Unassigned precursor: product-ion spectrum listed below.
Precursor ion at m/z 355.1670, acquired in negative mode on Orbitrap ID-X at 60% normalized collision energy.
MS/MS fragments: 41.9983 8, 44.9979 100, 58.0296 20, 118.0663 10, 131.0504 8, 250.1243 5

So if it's [M+HCOO]-, the molecule itself is 355.1670 - 44.9982 = 310.1688 Da.
formula_candidates=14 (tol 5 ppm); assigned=C19H22N2O2; error=+2.2 ppm; rdbe=10
Annotated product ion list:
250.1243 C17H16NO-, loss of C3H7NO3
131.0504 C9H7O-, loss of C11H16N2O3
118.0663 C8H8N-, loss of C12H15NO4
58.0296 C2H4NO-, loss of C18H19NO3
41.9983 CNO-, loss of C19H23NO3; cyanate
Fragment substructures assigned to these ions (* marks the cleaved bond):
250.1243 *C(Cc1ccccc1)C(=O)NC(C)c1ccccc1
131.0504 *C(=O)C(*)Cc1ccccc1
118.0663 *NC(C)c1ccccc1
58.0296 *NC(C)=O
Identified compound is 2-(acetylamino)-3-phenyl-N-(1-phenylethyl)propanamide; C19H22N2O2; CC(=O)NC(Cc1ccccc1)C(=O)NC(C)c1ccccc1
Chiral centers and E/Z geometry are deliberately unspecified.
